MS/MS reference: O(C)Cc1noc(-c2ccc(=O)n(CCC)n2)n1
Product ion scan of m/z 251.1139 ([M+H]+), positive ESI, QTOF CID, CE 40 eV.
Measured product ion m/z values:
mz,intensity,formula
80.0136,9,C4H2NO+
83.0243,33,C3H3N2O+
95.0245,59,C4H3N2O+
97.0404,3,C4H5N2O+
122.0350,3,
123.0196,100,
136.0518,4,
147.0312,4,C6H3N4O+
165.0421,5,C6H5N4O2+
179.0570,2,C7H7N4O2+
